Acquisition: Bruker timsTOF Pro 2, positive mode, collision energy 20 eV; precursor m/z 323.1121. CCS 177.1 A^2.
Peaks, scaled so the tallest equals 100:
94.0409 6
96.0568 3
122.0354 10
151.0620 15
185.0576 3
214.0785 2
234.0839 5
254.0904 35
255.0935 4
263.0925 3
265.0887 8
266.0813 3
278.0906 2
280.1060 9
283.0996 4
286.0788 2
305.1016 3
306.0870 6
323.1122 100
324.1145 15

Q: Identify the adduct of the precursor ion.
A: [M+H]+
Q: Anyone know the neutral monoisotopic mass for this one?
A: 322.1041
Q: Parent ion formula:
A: C15H14F3N4O+
Q: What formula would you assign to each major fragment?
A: 280.1060 C14H13F3N3+; 151.0620 C6H7N4O+; 122.0354 C5H4N3O+
Q: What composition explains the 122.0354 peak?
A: C5H4N3O+
Q: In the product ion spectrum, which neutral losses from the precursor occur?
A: CHNO (isocyanic acid) to 280.1060
Q: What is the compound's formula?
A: C15H13F3N4O
Q: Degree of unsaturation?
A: 10
Q: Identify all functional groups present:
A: amide; aniline nitrogen; benzene ring; trifluoromethyl
Q: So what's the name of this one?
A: 3-amino-N-{2-[2-(trifluoromethyl)phenyl]cyclopropyl}pyrazine-2-carboxamide
Q: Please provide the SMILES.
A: Nc1nccnc1C(=O)NC1CC1c1ccccc1C(F)(F)F
